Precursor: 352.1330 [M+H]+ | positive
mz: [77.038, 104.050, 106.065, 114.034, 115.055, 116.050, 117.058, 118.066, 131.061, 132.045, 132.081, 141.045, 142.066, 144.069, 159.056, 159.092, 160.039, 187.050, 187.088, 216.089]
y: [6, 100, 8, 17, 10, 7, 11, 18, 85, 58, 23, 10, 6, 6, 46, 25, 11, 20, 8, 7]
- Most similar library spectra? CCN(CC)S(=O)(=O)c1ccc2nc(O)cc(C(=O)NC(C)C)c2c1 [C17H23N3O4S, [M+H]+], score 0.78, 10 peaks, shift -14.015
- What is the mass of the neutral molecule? 351.1253
- Candidate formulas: C16H21N3O4S (+1.3 ppm), C13H19F2N3O6 (+4.4 ppm), C12H25Cl2F2N3O2 (-9.9 ppm); 75 CHNOPSFCl formulas within 10 ppm
- what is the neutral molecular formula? C16H21N3O4S
- Note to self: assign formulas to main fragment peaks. 187.050 C10H7N2O2+, 159.092 C10H11N2+, 159.056 C9H7N2O+, 118.066 C8H8N+, 114.034 C8H4N+
- Which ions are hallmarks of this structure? 77.038 = phenyl
- Tentative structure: Oc1cc(C(=O)NCC)c2cc(S(=O)(=O)N(CC)CC)ccc2n1
- Which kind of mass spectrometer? Bruker timsTOF Pro 2
- Which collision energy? 60 eV
- Collision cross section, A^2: 181.9
